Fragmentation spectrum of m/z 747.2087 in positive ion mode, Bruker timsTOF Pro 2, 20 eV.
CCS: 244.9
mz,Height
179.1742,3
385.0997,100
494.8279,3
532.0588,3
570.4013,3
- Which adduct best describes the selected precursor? [2M+Na]+
- Monoisotopic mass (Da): 362.1100
- Proposed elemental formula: C18H19FN2O3S
